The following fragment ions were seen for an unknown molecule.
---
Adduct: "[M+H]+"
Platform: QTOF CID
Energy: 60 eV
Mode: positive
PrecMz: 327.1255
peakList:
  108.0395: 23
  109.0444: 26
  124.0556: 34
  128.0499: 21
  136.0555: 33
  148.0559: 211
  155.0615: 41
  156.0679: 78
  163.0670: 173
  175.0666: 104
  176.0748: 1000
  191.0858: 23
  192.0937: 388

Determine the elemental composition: C17H15FN4O2. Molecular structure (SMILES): Cc1ccc(C(=O)NCc2ccc(-n3ccnc3)c(F)c2)c(=O)[nH]1.
